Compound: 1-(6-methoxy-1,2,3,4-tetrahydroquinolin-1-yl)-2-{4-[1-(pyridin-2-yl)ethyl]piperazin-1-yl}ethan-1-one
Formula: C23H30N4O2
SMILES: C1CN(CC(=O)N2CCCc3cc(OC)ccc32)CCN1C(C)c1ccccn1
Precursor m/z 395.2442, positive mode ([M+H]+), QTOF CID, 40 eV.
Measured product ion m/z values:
83.0611	23	C4H7N2+
97.0767	84	C5H9N2+
98.0844	700	C5H10N2+
106.0657	143	C7H8N+
120.0812	33	C8H10N+
125.1078	177	C7H13N2+
132.0798	50	C9H10N+
134.0841	33	C8H10N2+
135.0923	21	C8H11N2+
147.0922	271	C9H11N2+
149.1077	71	C9H13N2+
161.1077	70	C10H13N2+
176.1077	24	C11H14NO+
202.0866	23	C12H12NO2+
204.1501	999	C12H18N3+
316.2032	41	C18H26N3O2+
Ion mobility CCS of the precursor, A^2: 202.2
